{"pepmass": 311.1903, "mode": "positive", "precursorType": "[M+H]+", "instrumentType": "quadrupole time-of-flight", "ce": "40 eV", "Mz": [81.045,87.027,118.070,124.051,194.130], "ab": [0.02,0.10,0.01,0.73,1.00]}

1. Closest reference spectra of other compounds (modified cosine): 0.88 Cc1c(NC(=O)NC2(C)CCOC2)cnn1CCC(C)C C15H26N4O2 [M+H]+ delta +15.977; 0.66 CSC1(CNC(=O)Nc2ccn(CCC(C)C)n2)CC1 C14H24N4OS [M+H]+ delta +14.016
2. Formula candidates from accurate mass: C15H26N4OS (+0.9 ppm), C20H23FN2 (-4.8 ppm), C14H30O5S (+5.3 ppm), C16H27N2O2P (+6.5 ppm), C17H24F2N2O (-8.5 ppm); 20 CHNOPSFCl formulas within 10 ppm
3. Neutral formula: C15H26N4OS
4. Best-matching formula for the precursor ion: C15H27N4OS+
5. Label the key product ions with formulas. 194.130 C10H16N3O+, 124.051 C5H6N3O+, 87.027 C4H7S+
6. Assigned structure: Cc1c(NC(=O)N(C)C2CCSC2)cnn1CCC(C)C
7. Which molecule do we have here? 1-methyl-3-[5-methyl-1-(3-methylbutyl)-1H-pyrazol-4-yl]-1-(thiolan-3-yl)urea
